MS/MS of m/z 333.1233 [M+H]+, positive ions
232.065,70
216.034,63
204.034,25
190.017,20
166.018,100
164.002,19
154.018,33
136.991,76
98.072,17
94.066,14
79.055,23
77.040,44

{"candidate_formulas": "C15H17ClN6O (+2.4 ppm), C10H22F2N4O2S2 (+2.4 ppm), C8H22ClN6O4P (+9.5 ppm); 76 CHNOPSFCl formulas within 10 ppm", "formula": "C15H17ClN6O", "precursor_ion": "C15H18ClN6O+", "smiles": "n1ncn(C)c1CC1(O)CCCN(c2ncc(C#N)cc2Cl)C1", "instrument": "Bruker timsTOF Pro 2", "collision_energy": "60 eV", "ccs": "174.7"}
